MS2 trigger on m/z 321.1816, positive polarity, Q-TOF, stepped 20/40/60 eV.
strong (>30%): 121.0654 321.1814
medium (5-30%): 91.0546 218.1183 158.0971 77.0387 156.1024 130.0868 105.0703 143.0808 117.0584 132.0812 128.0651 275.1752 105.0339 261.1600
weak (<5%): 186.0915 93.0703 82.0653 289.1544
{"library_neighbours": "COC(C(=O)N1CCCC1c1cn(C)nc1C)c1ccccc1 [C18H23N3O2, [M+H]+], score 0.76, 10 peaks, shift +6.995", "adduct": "[M+H]+", "formula": "C17H24N2O4", "groups": "carboxylic acid, amide, methoxy, tertiary amine, benzene ring", "smiles": "CCN(CC(=O)O)C1CC(NC(=O)C(OC)c2ccccc2)C1"}
